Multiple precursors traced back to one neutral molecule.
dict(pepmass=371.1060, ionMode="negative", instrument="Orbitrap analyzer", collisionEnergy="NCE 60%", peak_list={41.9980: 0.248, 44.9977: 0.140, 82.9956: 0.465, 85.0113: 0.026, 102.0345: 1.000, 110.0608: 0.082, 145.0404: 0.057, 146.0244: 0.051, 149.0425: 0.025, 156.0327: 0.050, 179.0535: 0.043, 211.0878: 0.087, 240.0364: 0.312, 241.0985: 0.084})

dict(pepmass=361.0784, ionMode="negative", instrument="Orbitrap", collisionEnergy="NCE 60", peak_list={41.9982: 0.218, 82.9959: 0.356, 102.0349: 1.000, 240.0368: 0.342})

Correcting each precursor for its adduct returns 326.1078 from 371.1060 as [M+HCOO]-; 326.1090 from 361.0784 as [M+Cl]-.
Q: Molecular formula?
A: C18H18N2O2S
Q: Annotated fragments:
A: from the [M+Cl]- precursor, 240.0368 C13H8N2OS-; 102.0349 C7H4N-; 82.9959 C4H3S-; 41.9982 CNO-
Q: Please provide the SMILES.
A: N#Cc1cccc(C(=O)NC(c2cccs2)C2CCOCC2)c1
